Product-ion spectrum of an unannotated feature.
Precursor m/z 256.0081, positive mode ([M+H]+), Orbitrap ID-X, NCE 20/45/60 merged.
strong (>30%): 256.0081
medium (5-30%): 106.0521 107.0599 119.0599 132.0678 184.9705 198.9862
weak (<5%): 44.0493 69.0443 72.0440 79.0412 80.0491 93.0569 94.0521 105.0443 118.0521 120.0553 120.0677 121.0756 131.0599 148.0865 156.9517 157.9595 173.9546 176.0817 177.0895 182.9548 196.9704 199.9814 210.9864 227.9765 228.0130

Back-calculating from [M+H]+, 256.0081 - 1.0073 yields a neutral mass of 255.0008 Da.
Elemental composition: C9H10BrN3O, +0.4 ppm, RDBE 6.
Fragment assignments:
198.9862 C7H8BrN2+, loss of C2H3NO
184.9705 C6H6BrN2+, loss of C3H5NO
119.0599 C7H7N2+, loss of C2H4BrNO
107.0599 C6H7N2+, loss of C3H4BrNO
106.0521 C6H6N2+, loss of C3H5BrNO
The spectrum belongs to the C9H10BrN3O compound O=C1CN(c2cncc(Br)c2)CCN1.
